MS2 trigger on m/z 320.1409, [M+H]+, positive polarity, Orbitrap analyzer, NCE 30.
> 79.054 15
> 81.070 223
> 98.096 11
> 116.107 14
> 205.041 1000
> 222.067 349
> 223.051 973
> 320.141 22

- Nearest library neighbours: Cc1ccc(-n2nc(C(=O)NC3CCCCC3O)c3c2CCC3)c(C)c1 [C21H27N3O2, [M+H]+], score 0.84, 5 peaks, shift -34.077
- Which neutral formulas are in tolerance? C17H22NO3P (-0.3 ppm), C9H24ClFN5O2P (-1.2 ppm), C16H18FN3O3 (+1.3 ppm), C11H22ClN7S (-3.0 ppm), C12H22F4NO2P (+3.7 ppm); 22 CHNOPSFCl formulas within 5 ppm
- Anyone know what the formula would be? C16H18FN3O3
- For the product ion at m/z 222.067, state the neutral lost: C6H10O
- Resolved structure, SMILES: O=C(NC1CCC(O)CC1)c1nn(-c2ccccc2F)cc1O
- Compound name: 1-(2-fluorophenyl)-4-hydroxy-N-[(1r,4r)-4-hydroxycyclohexyl]-1H-pyrazole-3-carboxamide
